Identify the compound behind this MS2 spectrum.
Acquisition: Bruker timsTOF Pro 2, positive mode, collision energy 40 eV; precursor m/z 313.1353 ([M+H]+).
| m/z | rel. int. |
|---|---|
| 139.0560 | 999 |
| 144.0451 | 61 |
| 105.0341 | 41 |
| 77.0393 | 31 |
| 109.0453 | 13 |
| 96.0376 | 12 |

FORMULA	C18H17FN2O2
SMILES	COc1ccc(CN(C)C(=O)c2c[nH]c3ccccc23)cc1F
